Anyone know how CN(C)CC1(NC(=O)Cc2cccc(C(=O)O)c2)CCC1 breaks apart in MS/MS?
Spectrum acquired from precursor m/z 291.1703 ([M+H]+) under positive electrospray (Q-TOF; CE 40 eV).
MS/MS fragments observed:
large (over 30%):
135.0446 [C8H7O2+], 84.0814 [C5H10N+]
medium (5 to 30%):
112.1126 [C7H14N+]
small (up to 5%):
246.1129 [C14H16NO3+], 162.0553 [C9H8NO2+], 107.0494 [C7H7O+], 77.0391 [C6H5+]
